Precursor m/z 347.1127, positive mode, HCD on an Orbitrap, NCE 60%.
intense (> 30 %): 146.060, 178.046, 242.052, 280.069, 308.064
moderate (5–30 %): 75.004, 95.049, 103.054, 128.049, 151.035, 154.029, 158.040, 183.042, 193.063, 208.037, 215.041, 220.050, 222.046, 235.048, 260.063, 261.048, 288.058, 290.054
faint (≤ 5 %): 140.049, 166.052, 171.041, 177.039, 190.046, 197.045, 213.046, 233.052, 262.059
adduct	[M+H]+
formula	C17H13F3N4O
smiles	C=CCNC(=O)c1cnn2c(C(F)(F)F)cc(-c3ccccc3)nc12
